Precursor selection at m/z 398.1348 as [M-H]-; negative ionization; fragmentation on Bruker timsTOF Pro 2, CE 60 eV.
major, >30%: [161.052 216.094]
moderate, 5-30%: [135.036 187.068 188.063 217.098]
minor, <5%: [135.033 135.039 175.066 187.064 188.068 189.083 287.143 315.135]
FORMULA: C21H22FN3O2S
SMILES: CS(=O)Cc1cccc(C(=O)N2CCC(c3nc4c(F)cccc4[nH]3)CC2)c1
